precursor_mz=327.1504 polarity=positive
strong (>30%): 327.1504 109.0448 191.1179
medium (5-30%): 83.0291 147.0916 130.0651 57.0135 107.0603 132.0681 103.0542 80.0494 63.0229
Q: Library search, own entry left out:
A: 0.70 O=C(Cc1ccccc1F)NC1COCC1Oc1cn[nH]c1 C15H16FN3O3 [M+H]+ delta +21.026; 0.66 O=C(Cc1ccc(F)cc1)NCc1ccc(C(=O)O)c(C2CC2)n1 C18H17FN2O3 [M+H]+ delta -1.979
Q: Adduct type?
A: [M+H]+
Q: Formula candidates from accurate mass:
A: C13H27ClN2O3S (+0.1 ppm), C19H19FN2O2 (+0.2 ppm), C21H23ClO (-1.9 ppm), C14H19F5N2O (+4.2 ppm); 23 CHNOPSFCl formulas within 5 ppm
Q: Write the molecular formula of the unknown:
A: C19H19FN2O2
Q: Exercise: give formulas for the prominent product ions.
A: 191.1179 C11H15N2O+, 147.0916 C9H11N2+, 132.0681 C8H8N2+, 130.0651 C9H8N+, 109.0448 C7H6F+, 107.0603 C6H7N2+, 103.0542 C8H7+, 80.0494 C5H6N+
Q: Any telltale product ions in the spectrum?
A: 109.0448 = fluorobenzyl
Q: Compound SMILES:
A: O=C(Cc1ccc(F)cc1)Nc1ccc(N2CCCCC2=O)cc1
Q: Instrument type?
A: Orbitrap ID-X, MSn scans merged into one pseudo-MS2
Q: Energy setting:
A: NCE 20/40/60 merged
